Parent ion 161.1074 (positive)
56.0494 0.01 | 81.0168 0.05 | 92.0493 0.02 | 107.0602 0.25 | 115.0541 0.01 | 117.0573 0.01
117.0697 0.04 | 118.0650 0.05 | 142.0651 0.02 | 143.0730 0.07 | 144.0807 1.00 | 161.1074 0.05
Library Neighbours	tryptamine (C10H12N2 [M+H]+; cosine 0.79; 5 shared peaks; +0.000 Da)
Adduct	[M+H]+
Formula	C10H12N2
Precursor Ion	C10H13N2+
Fragments	144.0807 C10H10N+, 143.0730 C10H9N+, 107.0602 C6H7N2+
Np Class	Alkaloids > Nicotinic acid alkaloids > Pyridine alkaloids
Smiles	C1=CCC(c2cccnc2)NC1
Name	Anatabine
Main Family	Solanaceae
Instrument	Orbitrap ID-X
Collision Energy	NCE 30
